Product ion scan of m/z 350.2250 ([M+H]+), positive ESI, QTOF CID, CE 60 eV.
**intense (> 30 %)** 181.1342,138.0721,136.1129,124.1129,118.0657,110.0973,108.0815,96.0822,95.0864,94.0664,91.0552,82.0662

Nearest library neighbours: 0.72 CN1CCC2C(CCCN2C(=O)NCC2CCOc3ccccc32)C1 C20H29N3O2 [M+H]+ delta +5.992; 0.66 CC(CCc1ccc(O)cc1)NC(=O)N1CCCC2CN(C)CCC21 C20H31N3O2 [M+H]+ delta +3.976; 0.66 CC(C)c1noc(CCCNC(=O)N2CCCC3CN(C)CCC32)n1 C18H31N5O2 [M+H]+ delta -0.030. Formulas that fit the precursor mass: C16H29F2N3O3 (+0.1 ppm), C19H28FN3O2 (+3.3 ppm), C9H26F3N9O2 (+4.5 ppm), C16H29F6N (-7.7 ppm), C12H25F2N9O (+7.8 ppm); 21 CHNOPSFCl formulas within 10 ppm. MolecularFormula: C19H28FN3O2. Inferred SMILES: C1CCC2CN(C)CCC2N1C(=O)NCC(OC)c1ccc(F)cc1.
